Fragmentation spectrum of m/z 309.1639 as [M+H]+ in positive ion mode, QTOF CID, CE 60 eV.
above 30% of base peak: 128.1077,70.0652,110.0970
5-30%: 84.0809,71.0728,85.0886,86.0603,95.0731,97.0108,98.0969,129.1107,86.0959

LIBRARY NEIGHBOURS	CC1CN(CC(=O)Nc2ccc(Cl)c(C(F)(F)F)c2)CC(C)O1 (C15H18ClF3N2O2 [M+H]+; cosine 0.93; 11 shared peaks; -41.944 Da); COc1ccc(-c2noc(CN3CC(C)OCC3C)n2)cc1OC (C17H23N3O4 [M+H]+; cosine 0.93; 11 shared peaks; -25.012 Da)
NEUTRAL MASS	308.1558
CANDIDATE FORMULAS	C9H24N8S2 (+0.3 ppm), C16H24N2O2S (+2.5 ppm), C21H21FO (-3.3 ppm), C14H26FO4P (+4.4 ppm), C8H20F4N6O2 (-5.7 ppm); 27 CHNOPSFCl formulas within 10 ppm
FORMULA	C16H24N2O2S
DIAGNOSTIC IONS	70.0652 = pyrrolinium (proline/pyrrolidine immonium)
SMILES	CC1CN(CC(=O)N2CCCC2c2cccs2)CC(C)O1
